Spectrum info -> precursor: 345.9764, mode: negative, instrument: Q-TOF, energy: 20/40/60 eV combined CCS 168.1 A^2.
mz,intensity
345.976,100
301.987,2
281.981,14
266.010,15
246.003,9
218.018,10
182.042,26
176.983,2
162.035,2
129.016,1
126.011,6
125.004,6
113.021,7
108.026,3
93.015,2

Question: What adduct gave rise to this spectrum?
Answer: [M-H]-
Question: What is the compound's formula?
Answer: C13H8ClF2NO4S
Question: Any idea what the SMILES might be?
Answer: c1(NS(=O)(=O)c2ccc(F)cc2F)ccc(Cl)c(C(=O)O)c1
Question: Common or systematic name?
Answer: 2-chloro-5-(2,4-difluorobenzenesulfonamido)benzoic acid
